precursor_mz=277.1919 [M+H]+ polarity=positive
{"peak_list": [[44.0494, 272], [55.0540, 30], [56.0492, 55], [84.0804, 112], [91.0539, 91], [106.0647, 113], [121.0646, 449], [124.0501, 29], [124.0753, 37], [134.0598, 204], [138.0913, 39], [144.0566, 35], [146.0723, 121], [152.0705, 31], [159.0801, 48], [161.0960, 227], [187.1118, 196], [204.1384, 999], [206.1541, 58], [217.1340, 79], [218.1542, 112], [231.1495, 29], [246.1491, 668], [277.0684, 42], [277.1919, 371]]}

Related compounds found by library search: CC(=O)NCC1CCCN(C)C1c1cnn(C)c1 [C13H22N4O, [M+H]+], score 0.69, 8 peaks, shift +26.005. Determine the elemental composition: C16H24N2O2. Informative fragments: 91.0539 = benzyl/tropylium, 84.0804 = tetrahydropyridinium (piperidine type). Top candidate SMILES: COc1ccc(C2C(CNC(C)=O)CCCN2C)cc1. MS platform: Orbitrap ID-X. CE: stepped or merged NCE 20/30/60.
